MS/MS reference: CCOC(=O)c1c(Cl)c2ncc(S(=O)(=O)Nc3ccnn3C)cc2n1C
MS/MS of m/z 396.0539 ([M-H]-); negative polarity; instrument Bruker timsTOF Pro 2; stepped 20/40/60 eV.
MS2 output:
- HIGH (> 30 %): 396.055 [C15H15ClN5O4S-]
- MID (5–30 %): 324.033 [C12H11ClN5O2S-] / 259.063 / 164.015 / 96.056 [C4H6N3-]
- LOW (≤ 5 %): 368.023 [C13H11ClN5O4S-] / 350.052 [C14H13ClN5O2S-] / 317.068 / 301.049 / 258.055 / 245.047 / 244.040 / 237.043 / 180.010 / 165.022 [C8H6ClN2-]
